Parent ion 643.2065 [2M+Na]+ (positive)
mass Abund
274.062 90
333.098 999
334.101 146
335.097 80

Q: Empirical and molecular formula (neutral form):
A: C15H19ClN2O3
Q: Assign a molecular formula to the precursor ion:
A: C30H38Cl2N4NaO6+
Q: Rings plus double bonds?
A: 7
Q: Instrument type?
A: Bruker timsTOF Pro 2
Q: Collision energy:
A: 60 eV
Q: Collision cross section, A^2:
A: 241.3
